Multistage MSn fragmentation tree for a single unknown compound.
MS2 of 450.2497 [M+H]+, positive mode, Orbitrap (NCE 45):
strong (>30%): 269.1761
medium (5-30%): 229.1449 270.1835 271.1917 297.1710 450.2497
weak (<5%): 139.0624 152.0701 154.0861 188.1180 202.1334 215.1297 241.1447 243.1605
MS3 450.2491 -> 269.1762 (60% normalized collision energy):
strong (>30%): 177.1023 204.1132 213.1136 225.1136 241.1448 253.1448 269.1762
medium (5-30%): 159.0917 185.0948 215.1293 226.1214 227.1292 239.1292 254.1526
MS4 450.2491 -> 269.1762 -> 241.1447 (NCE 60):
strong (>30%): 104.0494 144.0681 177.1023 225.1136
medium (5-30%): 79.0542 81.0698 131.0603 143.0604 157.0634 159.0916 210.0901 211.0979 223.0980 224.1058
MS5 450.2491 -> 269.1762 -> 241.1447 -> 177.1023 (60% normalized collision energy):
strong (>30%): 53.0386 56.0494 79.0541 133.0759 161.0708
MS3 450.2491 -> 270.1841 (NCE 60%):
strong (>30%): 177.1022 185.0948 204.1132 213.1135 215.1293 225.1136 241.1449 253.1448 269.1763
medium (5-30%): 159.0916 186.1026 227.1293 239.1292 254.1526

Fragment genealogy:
C25H32N5O3+ -(C9H11NO3)-> C16H21N4+ -(C2H4)-> C14H17N4+
Formula: C25H31N5O3
Name: 1-{2,3-DIETHYLPYRIDO[2,3-B]PYRAZIN-7-YL}-N-(2,4-DIMETHOXYPHENYL)PIPERIDINE-3-CARBOXAMIDE
Smiles: CCc1nc2cc(N3CCCC(C(=O)Nc4ccc(OC)cc4OC)C3)cnc2nc1CC
